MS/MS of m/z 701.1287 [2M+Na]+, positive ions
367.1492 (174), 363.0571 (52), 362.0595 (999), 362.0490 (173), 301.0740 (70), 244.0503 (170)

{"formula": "C14H17N3O3S2", "instrument": "Bruker timsTOF Pro 2", "collision_energy": "stepped 20/40/60 eV", "ccs": "251.6"}
